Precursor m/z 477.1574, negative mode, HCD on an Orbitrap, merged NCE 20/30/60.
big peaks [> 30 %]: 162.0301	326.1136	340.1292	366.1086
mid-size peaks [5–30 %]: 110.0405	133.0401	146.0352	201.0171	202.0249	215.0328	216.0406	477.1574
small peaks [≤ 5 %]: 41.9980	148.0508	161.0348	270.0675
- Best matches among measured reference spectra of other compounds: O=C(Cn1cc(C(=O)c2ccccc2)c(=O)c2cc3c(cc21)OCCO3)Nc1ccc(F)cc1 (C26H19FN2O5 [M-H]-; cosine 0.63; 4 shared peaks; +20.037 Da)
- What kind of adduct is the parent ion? [M-H]-
- Neutral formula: C25H23FN4O5
- Formula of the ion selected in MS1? C25H22FN4O5-
- Top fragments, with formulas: 366.1086 C19H16N3O5-, 340.1292 C18H18N3O4-, 162.0301 C7H4N3O2-
- Enter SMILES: COc1ccc(CCn2c(=O)c3ncccc3n(CC(=O)Nc3ccc(F)cc3)c2=O)cc1OC
